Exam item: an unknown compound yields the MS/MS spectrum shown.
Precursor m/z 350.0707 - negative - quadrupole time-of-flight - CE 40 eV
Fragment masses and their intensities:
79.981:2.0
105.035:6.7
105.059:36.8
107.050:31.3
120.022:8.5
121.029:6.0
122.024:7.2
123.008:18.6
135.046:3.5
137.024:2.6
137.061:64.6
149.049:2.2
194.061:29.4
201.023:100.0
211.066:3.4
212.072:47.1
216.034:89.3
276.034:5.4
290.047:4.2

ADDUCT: [M-H]-
FORMULA: C16H17NO6S
SMILES: COc1ccc(OC)c(S(=O)(=O)Nc2cccc(C(=O)O)c2C)c1
